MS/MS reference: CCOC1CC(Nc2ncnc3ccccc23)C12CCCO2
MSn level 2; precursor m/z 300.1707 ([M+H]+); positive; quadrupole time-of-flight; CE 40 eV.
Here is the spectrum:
79.054,344 <C6H7+>
81.070,813 <C6H9+>
85.028,116 <C4H5O2+>
109.066,324 <C7H9O+>
146.072,1000 <C8H8N3+>
172.088,516 <C10H10N3+>
226.098,103 <C13H12N3O+>
